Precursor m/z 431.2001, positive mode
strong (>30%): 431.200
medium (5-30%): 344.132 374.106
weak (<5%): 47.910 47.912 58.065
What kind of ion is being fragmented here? [M+H]+
Which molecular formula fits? C23H30N2O4S
What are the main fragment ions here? 344.132 C19H22NO3S+; 58.065 C3H8N+
Please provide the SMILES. Cc1cc(C(C)(C)C)cc(S(=O)(=O)Nc2ccc(C(=O)N3CCOCC3)cc2)c1C
Instrument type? Orbitrap ID-X
Collision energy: NCE 20%
